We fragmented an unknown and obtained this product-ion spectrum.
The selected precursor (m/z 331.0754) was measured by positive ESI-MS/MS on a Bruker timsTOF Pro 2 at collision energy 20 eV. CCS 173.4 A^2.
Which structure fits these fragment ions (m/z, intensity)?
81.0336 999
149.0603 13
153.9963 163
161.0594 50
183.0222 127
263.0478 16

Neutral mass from [M+H]+: 331.0754 - 1.0073 = 330.0681 Da.
Taking C16H14N2O4S from the 93 candidates at 10 ppm (+2.1 ppm error, RDBE 11).
My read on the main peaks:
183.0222 C7H7N2O2S+, loss of C9H8O2
161.0594 C10H9O2+, loss of C6H6N2O2S
153.9963 C6H4NO2S+, loss of C10H11NO2
81.0336 C5H5O+, loss of C11H10N2O3S
These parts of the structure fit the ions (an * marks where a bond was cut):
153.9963 *C(=O)c1ccc(C(N)=O)s1
Our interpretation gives N2,N2-bis[(furan-2-yl)methyl]thiophene-2,5-dicarboxamide (C16H14N2O4S): NC(=O)c1ccc(C(=O)N(Cc2ccco2)Cc2ccco2)s1
